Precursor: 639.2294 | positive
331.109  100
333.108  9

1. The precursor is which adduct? [2M+Na]+
2. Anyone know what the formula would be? C15H20N2O3S
3. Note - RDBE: 7
4. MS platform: Bruker timsTOF Pro 2
5. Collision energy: 20 eV
6. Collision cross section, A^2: 246.9
